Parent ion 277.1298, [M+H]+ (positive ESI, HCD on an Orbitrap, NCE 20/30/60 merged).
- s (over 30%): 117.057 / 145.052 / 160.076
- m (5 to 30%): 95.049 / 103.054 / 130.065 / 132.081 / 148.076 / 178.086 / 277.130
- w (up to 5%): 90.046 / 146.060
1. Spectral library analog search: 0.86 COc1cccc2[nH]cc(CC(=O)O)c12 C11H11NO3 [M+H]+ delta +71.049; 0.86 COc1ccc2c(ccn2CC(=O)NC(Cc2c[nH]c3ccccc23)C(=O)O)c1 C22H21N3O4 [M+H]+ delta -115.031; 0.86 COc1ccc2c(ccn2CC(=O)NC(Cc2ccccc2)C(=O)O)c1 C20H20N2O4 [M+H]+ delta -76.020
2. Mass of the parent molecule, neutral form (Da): 276.1222
3. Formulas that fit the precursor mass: C13H16N4O3 (+1.0 ppm), C10H17FN4O4 (-3.1 ppm), C8H17ClN8O (+4.1 ppm); 9 CHNOPSFCl formulas within 5 ppm
4. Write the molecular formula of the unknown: C13H16N4O3
5. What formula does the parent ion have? C13H17N4O3+
6. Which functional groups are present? amide; methoxy; benzene ring
7. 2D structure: COCC(=O)NCc1cn(-c2cccc(OC)c2)nn1
